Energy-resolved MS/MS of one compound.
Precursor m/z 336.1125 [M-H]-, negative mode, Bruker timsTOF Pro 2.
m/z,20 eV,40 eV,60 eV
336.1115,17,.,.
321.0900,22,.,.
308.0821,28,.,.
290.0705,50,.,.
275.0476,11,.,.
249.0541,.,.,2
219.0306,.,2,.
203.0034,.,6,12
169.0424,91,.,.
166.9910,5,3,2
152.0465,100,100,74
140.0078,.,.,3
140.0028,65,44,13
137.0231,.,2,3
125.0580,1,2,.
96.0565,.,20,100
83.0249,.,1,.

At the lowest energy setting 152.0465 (C6H6N3O2-) is the base peak; at the highest, 96.0565 (C4H6N3-) is.
Note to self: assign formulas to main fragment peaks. 321.0900 C15H16ClN3O3-; 308.0821 C14H15ClN3O3-; 290.0705 C14H13ClN3O2-; 169.0424 C9H10ClO-; 152.0465 C6H6N3O2-; 96.0565 C4H6N3-. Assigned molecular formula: C16H20ClN3O3. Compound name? 2-(3-chloro-2-ethoxyphenyl)-N-(5-methoxy-1,3-dimethyl-1H-pyrazol-4-yl)acetamide. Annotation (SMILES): n1c(C)c(NC(=O)Cc2cccc(Cl)c2OCC)c(OC)n1C.
